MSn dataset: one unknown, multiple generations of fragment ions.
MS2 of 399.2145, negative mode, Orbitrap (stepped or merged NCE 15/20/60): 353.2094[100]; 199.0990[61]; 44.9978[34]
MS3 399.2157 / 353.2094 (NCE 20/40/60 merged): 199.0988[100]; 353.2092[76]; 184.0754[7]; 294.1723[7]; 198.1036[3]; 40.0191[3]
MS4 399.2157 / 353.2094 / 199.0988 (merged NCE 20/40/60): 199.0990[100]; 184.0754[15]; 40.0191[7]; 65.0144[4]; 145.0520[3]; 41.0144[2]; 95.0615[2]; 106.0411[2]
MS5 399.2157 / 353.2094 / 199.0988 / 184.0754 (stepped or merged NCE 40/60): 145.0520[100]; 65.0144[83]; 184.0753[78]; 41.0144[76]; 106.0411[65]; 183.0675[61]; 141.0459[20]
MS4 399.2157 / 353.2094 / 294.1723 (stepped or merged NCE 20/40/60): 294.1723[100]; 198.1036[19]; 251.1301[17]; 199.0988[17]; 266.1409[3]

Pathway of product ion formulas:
C20H27N6O3-, minus CH2O2 gives C19H25N6O-, minus C8H14N2O gives C11H11N4-, minus CH3 gives C10H8N4-
C20H27N6O3-, minus CH2O2 gives C19H25N6O-, minus C2H5NO gives C17H20N5-
1. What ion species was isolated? [M+HCOO]-
2. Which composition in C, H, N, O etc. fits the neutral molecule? C19H26N6O
3. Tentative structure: CCc1cc(NC2CCN(CC(=O)NC)CC2)nc(-c2ccncc2)n1
